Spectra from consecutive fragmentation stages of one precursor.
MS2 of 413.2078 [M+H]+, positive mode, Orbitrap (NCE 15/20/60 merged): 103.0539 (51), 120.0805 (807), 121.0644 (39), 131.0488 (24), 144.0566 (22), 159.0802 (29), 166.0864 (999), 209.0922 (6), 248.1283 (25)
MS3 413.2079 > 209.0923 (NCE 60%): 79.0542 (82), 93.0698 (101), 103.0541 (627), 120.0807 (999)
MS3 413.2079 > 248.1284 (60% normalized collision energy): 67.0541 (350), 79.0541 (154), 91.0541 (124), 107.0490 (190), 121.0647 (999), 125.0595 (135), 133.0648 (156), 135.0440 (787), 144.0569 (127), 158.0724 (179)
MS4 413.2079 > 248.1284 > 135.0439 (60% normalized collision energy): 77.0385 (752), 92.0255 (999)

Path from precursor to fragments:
C23H29N2O5+ -(C13H16O2)-> C10H13N2O3+
C23H29N2O5+ -(C9H11NO2)-> C14H18NO3+
1. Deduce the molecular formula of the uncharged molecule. C23H28N2O5
2. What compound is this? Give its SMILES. COc1ccc(C2(CNC(=O)NC(Cc3ccccc3)C(=O)O)CCOCC2)cc1
